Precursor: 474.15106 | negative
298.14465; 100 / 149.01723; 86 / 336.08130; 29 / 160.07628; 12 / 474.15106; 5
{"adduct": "[M-H]-", "formula": "C26H25N3O4S", "fragments": "336.08130 C18H14N3O2S-; 298.14465 C18H20NO3-; 160.07628 C10H10NO-; 149.01723 C7H5N2S-", "rdbe": "16", "groups": "amide; ketone; methoxy; benzene ring; thiazole", "smiles": "COc1ccc(C2C(C(=O)Nc3nc4ccccc4s3)=C(C)NC3=C2C(=O)CCC3)c(OC)c1", "name": "N-(1,3-BENZOTHIAZOL-2-YL)-4-(2,4-DIMETHOXYPHENYL)-2-METHYL-5-OXO-1,4,5,6,7,8-HEXAHYDROQUINOLINE-3-CARBOXAMIDE", "instrument": "Orbitrap ID-X", "collision_energy": "NCE 20%"}
